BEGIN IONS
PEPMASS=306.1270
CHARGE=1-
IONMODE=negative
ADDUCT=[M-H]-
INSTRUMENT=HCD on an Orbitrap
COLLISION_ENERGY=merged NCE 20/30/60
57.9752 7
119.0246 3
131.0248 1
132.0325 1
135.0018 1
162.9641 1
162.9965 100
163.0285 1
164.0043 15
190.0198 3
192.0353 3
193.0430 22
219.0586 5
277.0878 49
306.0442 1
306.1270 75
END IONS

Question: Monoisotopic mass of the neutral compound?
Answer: 307.1354
Question: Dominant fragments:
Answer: 277.0878 C13H15N3O2S-; 219.0586 C11H11N2OS-; 193.0430 C9H9N2OS-; 164.0043 C7H4N2OS-; 162.9965 C7H3N2OS-
Question: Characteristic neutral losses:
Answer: C4H9NO (morpholine) to 219.0586
Question: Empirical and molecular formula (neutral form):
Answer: C15H21N3O2S
Question: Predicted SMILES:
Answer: CCOc1ccc2nc(SCCN3CCOCC3)[nH]c2c1
Question: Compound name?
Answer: Fabomotizole
